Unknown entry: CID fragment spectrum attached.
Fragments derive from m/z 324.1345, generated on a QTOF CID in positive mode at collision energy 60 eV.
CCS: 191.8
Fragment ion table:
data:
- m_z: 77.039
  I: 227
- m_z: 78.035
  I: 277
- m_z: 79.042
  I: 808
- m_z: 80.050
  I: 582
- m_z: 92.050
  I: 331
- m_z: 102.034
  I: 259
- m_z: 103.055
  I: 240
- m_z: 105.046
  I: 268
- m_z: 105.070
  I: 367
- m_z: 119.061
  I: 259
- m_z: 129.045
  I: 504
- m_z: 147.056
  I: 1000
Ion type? [M+H]+
What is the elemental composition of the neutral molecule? C18H17N3O3
Annotation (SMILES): COc1ccccc1C(C)NC(=O)c1cc(-c2cccnc2)on1
